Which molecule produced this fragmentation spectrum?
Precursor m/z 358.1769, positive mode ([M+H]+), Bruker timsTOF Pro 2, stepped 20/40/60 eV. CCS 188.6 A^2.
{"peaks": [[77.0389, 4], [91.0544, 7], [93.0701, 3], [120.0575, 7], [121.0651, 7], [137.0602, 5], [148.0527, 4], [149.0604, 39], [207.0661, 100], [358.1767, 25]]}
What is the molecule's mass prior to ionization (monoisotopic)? 357.1689. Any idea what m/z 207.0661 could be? C11H11O4+. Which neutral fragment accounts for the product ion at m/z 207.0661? C8H13N3. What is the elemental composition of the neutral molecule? C19H23N3O4. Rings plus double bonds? 10. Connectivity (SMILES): c1c(C(=O)N2CCCC(n3cccn3)C2)cc(C)c(OCC(=O)O)c1C.
